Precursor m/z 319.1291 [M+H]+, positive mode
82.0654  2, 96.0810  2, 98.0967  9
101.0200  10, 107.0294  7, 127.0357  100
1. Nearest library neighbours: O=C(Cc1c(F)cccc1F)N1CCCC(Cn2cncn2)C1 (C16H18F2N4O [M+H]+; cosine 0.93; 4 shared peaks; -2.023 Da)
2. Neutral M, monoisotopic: 318.1214
3. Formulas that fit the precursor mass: C15H24FO2PS (-0.1 ppm), C14H20F2N2O2S (+1.5 ppm), C13H19FN2O6 (-2.8 ppm); 58 CHNOPSFCl formulas within 10 ppm
4. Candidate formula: C14H20F2N2O2S
5. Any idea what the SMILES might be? CC1CN(S(C)(=O)=O)CCC1NCc1ccc(F)cc1F
6. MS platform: Bruker timsTOF Pro 2
7. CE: 60 eV
8. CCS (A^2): 165.6
